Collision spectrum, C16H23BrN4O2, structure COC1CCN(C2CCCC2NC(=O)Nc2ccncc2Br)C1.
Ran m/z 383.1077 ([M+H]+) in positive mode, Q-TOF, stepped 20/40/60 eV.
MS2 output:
84.082  15.9 <C5H10N+>
94.053  4.3 <C5H6N2+>
102.092  3.3 <C5H12NO+>
136.114  2.4 <C9H14N+>
168.139  12.7 <C10H18NO+>
172.972  26.4 <C5H6BrN2+>
185.166  19.9 <C10H21N2O+>
198.951  12.1 <C6H4BrN2O+>
211.146  3.7 <C11H19N2O2+>
215.977  29.0 <C6H7BrN3O+>
282.024  47.3 <C11H13BrN3O+>
383.108  100.0 <C16H24BrN4O2+>
